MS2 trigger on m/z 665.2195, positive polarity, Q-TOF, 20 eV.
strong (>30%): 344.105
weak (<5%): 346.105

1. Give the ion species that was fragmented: [2M+Na]+
2. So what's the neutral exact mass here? 321.1147
3. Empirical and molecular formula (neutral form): C15H19N3O3S
4. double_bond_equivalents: 8
